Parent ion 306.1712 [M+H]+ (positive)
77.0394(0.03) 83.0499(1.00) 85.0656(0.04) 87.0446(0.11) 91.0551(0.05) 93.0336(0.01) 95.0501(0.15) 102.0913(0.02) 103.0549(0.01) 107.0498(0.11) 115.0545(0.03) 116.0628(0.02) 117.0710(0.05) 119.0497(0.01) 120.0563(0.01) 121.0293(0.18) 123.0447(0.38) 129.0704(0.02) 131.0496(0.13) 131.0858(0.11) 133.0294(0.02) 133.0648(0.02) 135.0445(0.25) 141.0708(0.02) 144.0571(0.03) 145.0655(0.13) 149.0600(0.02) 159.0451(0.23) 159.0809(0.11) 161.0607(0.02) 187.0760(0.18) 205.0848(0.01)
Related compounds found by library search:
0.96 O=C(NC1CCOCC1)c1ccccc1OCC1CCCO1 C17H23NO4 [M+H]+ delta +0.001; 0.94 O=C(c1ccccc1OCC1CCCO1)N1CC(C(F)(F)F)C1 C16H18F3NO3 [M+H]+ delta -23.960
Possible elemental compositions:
C17H23NO4 (+4.0 ppm), C15H20FN5O (-4.1 ppm), C15H25F2NOS (+4.7 ppm), C10H20FN7O3 (+9.0 ppm); 19 CHNOPSFCl formulas within 10 ppm
Give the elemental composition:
C17H23NO4
Determine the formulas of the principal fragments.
187.0760 C12H11O2+, 159.0451 C10H7O2+, 145.0655 C10H9O+, 135.0445 C8H7O2+, 123.0447 C7H7O2+, 121.0293 C7H5O2+, 95.0501 C6H7O+, 83.0499 C5H7O+
If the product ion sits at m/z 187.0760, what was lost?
C5H13NO2
Can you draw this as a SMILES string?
O=C(NCC1CCCO1)c1ccccc1OCC1CCCO1
Instrument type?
Bruker timsTOF Pro 2
Which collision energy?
40 eV
